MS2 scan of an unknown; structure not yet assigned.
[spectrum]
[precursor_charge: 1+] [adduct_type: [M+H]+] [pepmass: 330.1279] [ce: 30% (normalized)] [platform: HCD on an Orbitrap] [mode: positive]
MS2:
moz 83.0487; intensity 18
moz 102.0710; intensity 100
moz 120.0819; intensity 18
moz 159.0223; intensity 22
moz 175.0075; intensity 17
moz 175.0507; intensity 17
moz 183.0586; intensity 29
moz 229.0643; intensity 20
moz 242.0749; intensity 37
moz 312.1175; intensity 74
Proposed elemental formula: C14H20FN3O3S. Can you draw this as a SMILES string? CC(C)C(=O)Nc1nc(CC(=O)N2CC(F)CC2CO)cs1.
